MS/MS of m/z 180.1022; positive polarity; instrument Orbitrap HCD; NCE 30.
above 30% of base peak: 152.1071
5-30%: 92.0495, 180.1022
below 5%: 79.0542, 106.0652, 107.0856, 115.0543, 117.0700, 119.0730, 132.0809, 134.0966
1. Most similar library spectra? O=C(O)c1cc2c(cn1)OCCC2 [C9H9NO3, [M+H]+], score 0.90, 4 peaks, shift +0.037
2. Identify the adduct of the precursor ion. [M+H]+
3. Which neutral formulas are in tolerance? C10H13NO2 (+1.6 ppm), C7H14FNO3 (-4.7 ppm)
4. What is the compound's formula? C10H13NO2
5. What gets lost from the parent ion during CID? CO (carbon monoxide) to 152.1071
6. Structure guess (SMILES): CCCCc1ccc(C(=O)O)nc1
7. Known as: fusaric acid
8. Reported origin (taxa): Fusarium oxysporum, Fusarium fujikuroi and 3 more
